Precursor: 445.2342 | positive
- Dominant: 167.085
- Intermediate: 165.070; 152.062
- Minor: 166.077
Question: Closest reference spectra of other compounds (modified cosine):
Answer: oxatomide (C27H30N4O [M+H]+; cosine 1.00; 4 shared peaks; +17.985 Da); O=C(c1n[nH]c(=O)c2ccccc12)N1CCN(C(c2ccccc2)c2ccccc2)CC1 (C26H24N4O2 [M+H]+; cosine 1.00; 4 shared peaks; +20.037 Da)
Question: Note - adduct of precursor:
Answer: [M+H]+
Question: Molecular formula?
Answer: C25H28N6O2
Question: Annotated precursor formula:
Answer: C25H29N6O2+
Question: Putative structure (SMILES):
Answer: c1(C(c2ccccc2)N2CCN(Cc3nc4c([nH]3)c(=O)n(C)c(=O)n4C)CC2)ccccc1
Question: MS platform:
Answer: Orbitrap ID-X
Question: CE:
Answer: NCE 60
